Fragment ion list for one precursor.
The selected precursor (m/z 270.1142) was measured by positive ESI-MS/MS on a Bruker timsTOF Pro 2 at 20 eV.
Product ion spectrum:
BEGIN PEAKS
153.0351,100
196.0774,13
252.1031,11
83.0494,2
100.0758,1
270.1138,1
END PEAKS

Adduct [M+H]+ -> M = 270.1142 - 1.0073 = 269.1069 Da
Of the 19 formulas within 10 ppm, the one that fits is C13H16FNO4 (+2.2 ppm, RDBE 6).
Here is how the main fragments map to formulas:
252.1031 C13H15FNO3+, loss of water (H2O)
196.0774 C10H11FNO2+, loss of C3H6O2
153.0351 C8H6FO2+, loss of C5H11NO2
Each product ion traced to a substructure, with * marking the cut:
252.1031 *C(=O)C(C)C(C)NC(=O)c1ccc(OC)cc1F
196.0774 *C(C)NC(=O)c1ccc(OC)cc1F
153.0351 *C(=O)c1ccc(OC)cc1F
Our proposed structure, COc1ccc(C(=O)NC(C)C(C)C(=O)O)c(F)c1, matches the formula C13H16FNO4.
